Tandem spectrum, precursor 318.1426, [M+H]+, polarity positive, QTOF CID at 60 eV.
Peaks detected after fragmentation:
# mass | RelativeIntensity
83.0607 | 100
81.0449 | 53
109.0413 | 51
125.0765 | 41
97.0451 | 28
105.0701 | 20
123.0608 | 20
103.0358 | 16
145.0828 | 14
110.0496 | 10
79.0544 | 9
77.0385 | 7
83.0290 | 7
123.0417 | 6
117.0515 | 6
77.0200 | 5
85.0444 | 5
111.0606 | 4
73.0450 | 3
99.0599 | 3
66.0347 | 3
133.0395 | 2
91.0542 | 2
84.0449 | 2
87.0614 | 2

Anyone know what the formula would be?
C14H18F3N3O2
What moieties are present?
amide; trifluoromethyl
Q: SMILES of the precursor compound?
NC(=O)c1cc(NC(=O)CC2CCC(C(F)(F)F)CC2)c[nH]1
